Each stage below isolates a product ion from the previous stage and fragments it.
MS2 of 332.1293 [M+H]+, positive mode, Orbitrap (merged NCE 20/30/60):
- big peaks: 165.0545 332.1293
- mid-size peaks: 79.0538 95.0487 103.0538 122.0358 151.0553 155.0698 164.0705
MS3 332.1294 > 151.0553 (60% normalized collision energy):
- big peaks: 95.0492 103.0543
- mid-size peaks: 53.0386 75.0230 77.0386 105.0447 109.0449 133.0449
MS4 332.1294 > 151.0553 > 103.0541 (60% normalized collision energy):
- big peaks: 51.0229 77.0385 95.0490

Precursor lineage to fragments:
C18H19FNO4+ -(C9H11NO3)-> C9H8FO+ -(CHFO)-> C8H7+
- Elemental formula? C18H18FNO4
- Proposed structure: COc1ccc(C(=O)NC2(c3ccccc3F)COC2)cc1OC
